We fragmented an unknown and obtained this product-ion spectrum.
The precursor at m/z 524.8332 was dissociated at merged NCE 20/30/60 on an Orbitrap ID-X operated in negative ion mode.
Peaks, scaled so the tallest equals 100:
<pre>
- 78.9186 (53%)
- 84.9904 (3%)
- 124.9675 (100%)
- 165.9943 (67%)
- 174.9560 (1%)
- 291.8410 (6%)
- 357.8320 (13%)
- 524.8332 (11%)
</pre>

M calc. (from [M-H]-): 524.8332 + 1.0073 = 525.8405 Da
The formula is C13H6Br2F6N2O2S (-3.1 ppm, RDBE 8).
Major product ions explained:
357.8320 C8HBr2F3NO2-, loss of C5H4F3NS
291.8410 C7HBr2FNO-, loss of C6H4F5NOS
165.9943 C5H3F3NS-, loss of C8H2Br2F3NO2
84.9904 CF3O-, loss of C12H5Br2F3N2OS
78.9186 Br-, loss of C13H5BrF6N2O2S; bromide
Suggested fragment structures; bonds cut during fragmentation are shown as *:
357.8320 *C(=O)Nc1c(Br)cc(OC(F)(F)F)cc1Br
165.9943 *c1sc(C)nc1C(F)(F)F
84.9904 *OC(F)(F)F
Into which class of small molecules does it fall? Organoheterocyclic compounds > Azoles > Thiazoles
Compound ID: Thifluzamide; molecular formula C13H6Br2F6N2O2S; SMILES Cc1nc(C(F)(F)F)c(C(=O)Nc2c(Br)cc(OC(F)(F)F)cc2Br)s1
